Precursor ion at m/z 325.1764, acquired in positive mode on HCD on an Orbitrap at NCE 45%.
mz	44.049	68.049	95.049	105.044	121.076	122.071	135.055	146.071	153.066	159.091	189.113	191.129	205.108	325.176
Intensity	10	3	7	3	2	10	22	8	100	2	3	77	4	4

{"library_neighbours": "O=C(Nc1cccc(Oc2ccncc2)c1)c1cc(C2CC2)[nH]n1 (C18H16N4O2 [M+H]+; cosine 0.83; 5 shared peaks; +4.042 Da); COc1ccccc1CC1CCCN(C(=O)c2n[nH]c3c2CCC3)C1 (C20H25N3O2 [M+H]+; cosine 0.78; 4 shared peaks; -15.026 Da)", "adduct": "[M+H]+", "neutral_mass": "324.1699", "formula": "C17H20N6O", "fragments": "191.129 C10H15N4+; 146.071 C8H8N3+; 135.055 C7H7N2O+; 122.071 C6H8N3+; 44.049 C2H6N+", "smiles": "O=C(c1cc(C2CC2)[nH]n1)N1CC2CN(c3ncccn3)CC2C1"}
